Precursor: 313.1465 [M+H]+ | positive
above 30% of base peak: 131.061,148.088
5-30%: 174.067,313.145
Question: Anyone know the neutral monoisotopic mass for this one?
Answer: 312.1386
Question: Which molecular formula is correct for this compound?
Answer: C17H17FN4O
Question: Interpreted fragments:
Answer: 174.067 C9H8N3O+; 131.061 C8H7N2+
Question: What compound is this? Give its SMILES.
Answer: O=C(NCCc1ccccc1F)NCc1cn2ccccc2n1
Question: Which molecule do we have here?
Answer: 1-[2-(2-fluorophenyl)ethyl]-3-({imidazo[1,2-a]pyridin-2-yl}methyl)urea
Question: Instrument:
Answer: Bruker timsTOF Pro 2
Question: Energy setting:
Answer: 20 eV
Question: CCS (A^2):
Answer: 170.3
